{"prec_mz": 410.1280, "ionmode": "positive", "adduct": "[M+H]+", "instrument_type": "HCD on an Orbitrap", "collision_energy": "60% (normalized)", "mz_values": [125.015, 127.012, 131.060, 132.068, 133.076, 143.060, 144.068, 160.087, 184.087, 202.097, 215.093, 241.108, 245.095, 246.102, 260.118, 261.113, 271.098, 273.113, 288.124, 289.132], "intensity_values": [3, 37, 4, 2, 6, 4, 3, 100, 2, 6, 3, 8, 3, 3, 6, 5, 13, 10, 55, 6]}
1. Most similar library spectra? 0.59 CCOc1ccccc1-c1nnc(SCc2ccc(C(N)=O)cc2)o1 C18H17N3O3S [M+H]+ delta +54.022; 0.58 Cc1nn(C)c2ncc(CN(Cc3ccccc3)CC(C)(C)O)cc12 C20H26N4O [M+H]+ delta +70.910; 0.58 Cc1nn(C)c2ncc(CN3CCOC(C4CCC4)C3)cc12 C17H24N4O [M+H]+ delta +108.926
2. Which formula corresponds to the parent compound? C20H19N5O3S
3. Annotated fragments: 288.124 C17H14N5+; 273.113 C17H13N4+; 271.098 C17H11N4+; 241.108 C13H13N4O+; 202.097 C11H12N3O+; 160.087 C9H10N3+; 143.060 C9H7N2+; 133.076 C8H9N2+
4. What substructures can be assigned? amide, aniline nitrogen, sulfonamide, benzene ring
5. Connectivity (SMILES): CC(=O)N1N=C(c2ccccc2NS(C)(=O)=O)CC1c1cccc2nccnc12
